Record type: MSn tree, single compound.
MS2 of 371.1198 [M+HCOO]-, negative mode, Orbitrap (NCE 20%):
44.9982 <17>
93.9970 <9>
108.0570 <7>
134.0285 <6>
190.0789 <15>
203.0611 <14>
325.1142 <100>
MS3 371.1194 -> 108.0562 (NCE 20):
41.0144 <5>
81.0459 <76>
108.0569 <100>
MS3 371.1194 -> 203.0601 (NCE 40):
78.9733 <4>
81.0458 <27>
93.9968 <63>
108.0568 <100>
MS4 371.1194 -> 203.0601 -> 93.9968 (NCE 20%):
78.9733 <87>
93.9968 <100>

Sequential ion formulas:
C15H20FN4O4S- -(C10H14FNO4S)-> C5H6N3-
C15H20FN4O4S- -(C9H9FO2)-> C6H11N4O2S- -(C5H7N3)-> CH4NO2S-
formula	C14H19FN4O2S
smiles	Fc1ccc(Cn2cc(C(C)(C)NS(C)(=O)=O)nn2)c(C)c1
